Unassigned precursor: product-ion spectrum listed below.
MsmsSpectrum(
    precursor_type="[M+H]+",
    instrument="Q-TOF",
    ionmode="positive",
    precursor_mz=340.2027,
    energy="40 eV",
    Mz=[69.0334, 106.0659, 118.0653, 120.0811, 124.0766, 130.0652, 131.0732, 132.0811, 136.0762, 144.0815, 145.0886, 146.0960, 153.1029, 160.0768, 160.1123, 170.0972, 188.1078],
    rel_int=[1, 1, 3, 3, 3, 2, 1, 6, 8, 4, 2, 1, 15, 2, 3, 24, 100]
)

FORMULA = C20H25N3O2
SMILES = CC(NCc1noc2c1CCCC2)c1cccc(N2CCCC2=O)c1
